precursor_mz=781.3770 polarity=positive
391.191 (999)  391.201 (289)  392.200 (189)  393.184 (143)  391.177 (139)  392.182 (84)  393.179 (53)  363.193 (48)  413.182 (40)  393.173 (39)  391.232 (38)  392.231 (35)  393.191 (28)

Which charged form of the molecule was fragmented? [2M+H]+
Monoisotopic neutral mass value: 390.1838
Chemical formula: C18H26N6O2S
What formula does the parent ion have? C36H53N12O4S2+
Can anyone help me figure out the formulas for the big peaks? 391.191 C18H27N6O2S+
Which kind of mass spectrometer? Bruker timsTOF Pro 2
Which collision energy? 40 eV
Collision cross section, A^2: 279.7
